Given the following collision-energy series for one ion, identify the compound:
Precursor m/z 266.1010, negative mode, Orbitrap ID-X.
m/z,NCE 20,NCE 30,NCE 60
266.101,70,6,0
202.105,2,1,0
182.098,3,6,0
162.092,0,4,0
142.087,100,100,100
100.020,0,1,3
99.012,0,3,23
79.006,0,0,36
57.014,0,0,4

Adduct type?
[M-H]-
Peak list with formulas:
142.087 C7H12NO2-, 79.006 C4HNO-
Q: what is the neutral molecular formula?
C11H16F3NO3
Structure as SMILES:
CC1(C(=O)O)CCCN(C(=O)CCC(F)(F)F)C1
